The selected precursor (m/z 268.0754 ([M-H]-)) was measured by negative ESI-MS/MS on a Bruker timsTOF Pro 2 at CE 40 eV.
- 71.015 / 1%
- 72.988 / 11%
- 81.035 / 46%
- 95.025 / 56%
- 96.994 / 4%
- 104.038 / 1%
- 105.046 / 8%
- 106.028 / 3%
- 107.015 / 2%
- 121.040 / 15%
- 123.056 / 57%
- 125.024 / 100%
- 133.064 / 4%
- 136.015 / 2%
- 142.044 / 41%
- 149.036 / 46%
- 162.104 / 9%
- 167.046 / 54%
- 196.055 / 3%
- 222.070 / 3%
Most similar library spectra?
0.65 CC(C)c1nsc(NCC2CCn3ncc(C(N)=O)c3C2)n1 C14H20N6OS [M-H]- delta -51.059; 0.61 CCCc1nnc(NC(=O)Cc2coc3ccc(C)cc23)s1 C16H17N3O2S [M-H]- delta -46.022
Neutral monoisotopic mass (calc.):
269.0834
Molecular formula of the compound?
C11H15N3O3S
Annotate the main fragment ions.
222.070 C10H12N3OS-, 142.044 C5H8N3S-, 125.024 C6H5O3-, 96.994 C4HO3-, 81.035 C5H5O-
Which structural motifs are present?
carboxylic acid; amide
Identify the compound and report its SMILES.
O=C(Nc1nnc(CCC)s1)C1CCC1C(=O)O
